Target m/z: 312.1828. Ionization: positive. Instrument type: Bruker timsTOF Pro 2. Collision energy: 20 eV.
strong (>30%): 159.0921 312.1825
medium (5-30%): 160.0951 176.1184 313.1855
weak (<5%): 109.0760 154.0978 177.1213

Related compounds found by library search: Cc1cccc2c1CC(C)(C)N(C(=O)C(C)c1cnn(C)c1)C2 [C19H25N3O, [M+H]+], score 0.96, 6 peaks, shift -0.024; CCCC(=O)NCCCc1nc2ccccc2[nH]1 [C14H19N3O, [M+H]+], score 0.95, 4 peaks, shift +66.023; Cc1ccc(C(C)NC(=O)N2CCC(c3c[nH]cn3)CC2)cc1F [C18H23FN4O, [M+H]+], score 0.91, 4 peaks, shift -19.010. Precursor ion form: [M+H]+. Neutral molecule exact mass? 311.1746. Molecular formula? C17H21N5O. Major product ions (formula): 176.1184 C10H14N3+; 159.0921 C10H11N2+; 154.0978 C7H12N3O+; 109.0760 C6H9N2+. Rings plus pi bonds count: 10. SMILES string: CCC(NC(=O)Cc1c(C)n[nH]c1C)c1nc2ccccc2[nH]1.
